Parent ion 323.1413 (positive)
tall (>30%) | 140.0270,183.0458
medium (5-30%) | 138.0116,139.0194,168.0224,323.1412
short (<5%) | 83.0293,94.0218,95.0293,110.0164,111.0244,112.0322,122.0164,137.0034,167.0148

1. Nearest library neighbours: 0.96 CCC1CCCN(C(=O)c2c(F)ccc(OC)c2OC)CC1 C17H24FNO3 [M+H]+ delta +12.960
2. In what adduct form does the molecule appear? [M+H]+
3. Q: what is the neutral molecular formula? C16H19FN2O4
4. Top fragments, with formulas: 183.0458 C9H8FO3+; 140.0270 C7H5FO2+; 139.0194 C7H4FO2+
5. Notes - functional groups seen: amide, lactam, methoxy, benzene ring, piperidine, aryl fluoride
6. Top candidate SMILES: COc1ccc(F)c(C(=O)N2CCCC3C(=O)NCC32)c1OC
7. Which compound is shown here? (4aR,7aS)-1-(6-fluoro-2,3-dimethoxybenzoyl)-octahydro-1H-pyrrolo[3,4-b]pyridin-5-one
8. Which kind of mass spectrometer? Bruker timsTOF Pro 2
9. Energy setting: 20/40/60 eV combined
10. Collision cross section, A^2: 169.9
